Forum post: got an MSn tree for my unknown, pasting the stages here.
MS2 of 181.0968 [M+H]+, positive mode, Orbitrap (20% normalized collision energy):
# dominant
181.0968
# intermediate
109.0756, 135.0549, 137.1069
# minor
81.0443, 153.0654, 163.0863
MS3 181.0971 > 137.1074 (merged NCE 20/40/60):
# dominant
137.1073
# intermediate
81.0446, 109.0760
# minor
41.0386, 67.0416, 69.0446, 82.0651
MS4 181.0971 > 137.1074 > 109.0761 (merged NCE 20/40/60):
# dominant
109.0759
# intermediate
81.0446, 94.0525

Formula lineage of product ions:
C9H13N2O2+ -(CO2)-> C8H13N2+ -(C2H4)-> C6H9N2+
formula: C9H12N2O2
smiles: OC(=O)c1cnn(CC)c1C1CC1
